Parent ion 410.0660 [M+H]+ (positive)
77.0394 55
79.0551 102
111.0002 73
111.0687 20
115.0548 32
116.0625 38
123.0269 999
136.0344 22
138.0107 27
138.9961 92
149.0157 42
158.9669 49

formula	C19H20ClNO3S2
fragments	158.9669 C6H4ClOS+; 123.0269 C7H7S+; 111.0002 C6H4Cl+; 79.0551 C6H7+; 77.0394 C6H5+
smiles	c1cc(SCCNC(=O)C2(S(=O)(=O)c3ccc(Cl)cc3)CC2)ccc1C
instrument	Bruker timsTOF Pro 2
collision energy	60 eV
ccs	190.6
